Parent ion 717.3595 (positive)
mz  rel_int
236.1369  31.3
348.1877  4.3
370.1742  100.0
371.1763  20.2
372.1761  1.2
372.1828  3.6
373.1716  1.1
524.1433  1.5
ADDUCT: [2M+Na]+
NEUTRAL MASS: 347.1845
FORMULA: C18H25N3O4
PRECURSOR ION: C36H50N6NaO8+
FRAGMENTS: 370.1742 C18H25N3NaO4+; 236.1369 C10H19N3NaO2+
SMILES: Cc1ccc(C(=O)N2CCN(C(=O)CN3CCOCC3)CC2)c(O)c1
NAME: 1-[4-(2-hydroxy-4-methylbenzoyl)piperazin-1-yl]-2-(morpholin-4-yl)ethan-1-one
INSTRUMENT: Bruker timsTOF Pro 2
COLLISION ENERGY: stepped 20/40/60 eV
